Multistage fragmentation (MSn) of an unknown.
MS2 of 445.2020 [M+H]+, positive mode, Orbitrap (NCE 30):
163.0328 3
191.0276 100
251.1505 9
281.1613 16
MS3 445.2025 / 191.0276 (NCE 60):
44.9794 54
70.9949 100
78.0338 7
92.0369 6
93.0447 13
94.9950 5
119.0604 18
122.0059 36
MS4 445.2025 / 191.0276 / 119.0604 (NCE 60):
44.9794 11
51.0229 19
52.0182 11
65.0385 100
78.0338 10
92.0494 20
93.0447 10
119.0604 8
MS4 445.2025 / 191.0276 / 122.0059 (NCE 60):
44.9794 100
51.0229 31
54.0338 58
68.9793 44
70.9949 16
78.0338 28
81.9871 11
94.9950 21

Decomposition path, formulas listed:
C21H29N6O3S+, minus C12H22N4O2 gives C9H7N2OS+
Best-fit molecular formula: C21H28N6O3S
Please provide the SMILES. CCn1c(C2CCN(C(=O)c3sc(-n4cccc4)nc3C)CC2)nn(CCOC)c1=O
